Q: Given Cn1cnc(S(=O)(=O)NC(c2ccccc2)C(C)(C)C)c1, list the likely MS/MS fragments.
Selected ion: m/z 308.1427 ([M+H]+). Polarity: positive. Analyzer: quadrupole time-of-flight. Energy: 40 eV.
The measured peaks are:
s over 30%: 162.034
m 5 to 30%: 83.061 [C4H7N2+] 91.055 [C7H7+]
w up to 5%: 105.070 82.053 [C4H6N2+] 81.045 [C4H5N2+]
